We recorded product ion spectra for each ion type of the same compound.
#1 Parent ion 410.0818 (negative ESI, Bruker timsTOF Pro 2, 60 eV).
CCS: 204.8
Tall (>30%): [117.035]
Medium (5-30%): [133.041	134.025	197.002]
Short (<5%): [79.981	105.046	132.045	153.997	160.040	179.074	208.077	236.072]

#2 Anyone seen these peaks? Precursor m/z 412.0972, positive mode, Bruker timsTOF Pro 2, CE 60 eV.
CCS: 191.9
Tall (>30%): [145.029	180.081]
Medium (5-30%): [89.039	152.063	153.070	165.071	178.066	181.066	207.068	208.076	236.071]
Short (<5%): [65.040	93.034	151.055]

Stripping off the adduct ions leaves 411.0891 from 410.0818 as [M-H]-; 411.0899 from 412.0972 as [M+H]+.
{"formula": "C20H17N3O5S", "fragments": "from the [M-H]- precursor, 236.072 C15H10NO2-; 197.002 C7H5N2O3S-; 117.035 C8H5O-", "class": "Benzenoids > Benzene and substituted derivatives", "smiles": "Cc1noc(NS(=O)(=O)c2ccc(NC(=O)c3cc4ccccc4o3)cc2)c1C", "name": "N-{4-[(3,4-dimethyl-1,2-oxazol-5-yl)sulfamoyl]phenyl}-1-benzofuran-2-carboxamide"}
